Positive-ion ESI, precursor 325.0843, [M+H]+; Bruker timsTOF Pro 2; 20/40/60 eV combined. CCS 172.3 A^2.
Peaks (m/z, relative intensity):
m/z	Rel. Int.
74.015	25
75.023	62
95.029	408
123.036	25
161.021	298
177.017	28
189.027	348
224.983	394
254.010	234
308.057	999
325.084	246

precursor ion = C12H16F3N2O3S+
neutral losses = H3N (ammonia) to 308.057
formula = C12H15F3N2O3S
groups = primary amine, sulfonamide, benzene ring, piperidine, trifluoromethyl
smiles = NC1CCCN(S(=O)(=O)c2ccc(OC(F)(F)F)cc2)C1
